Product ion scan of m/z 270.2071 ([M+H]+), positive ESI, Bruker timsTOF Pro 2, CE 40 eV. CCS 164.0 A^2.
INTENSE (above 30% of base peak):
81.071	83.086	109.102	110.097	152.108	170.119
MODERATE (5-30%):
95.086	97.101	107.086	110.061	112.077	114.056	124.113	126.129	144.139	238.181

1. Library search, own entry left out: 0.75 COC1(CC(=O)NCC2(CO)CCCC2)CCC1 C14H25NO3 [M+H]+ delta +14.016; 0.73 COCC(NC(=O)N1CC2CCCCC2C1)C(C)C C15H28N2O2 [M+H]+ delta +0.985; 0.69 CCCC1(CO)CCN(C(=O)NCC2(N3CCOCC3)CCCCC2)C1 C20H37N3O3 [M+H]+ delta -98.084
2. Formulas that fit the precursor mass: C15H27NO3 (+2.7 ppm), C13H24FN5 (-6.5 ppm), C8H24FN7O2 (+8.4 ppm)
3. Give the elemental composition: C15H27NO3
4. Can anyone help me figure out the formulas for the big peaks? 170.119 C9H16NO2+, 109.102 C8H13+, 81.071 C6H9+
5. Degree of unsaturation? 3
6. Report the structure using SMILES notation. COC1(CC(=O)N2CCC(CO)(C(C)C)C2)CCC1
7. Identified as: 1-[3-(hydroxymethyl)-3-(propan-2-yl)pyrrolidin-1-yl]-2-(1-methoxycyclobutyl)ethan-1-one
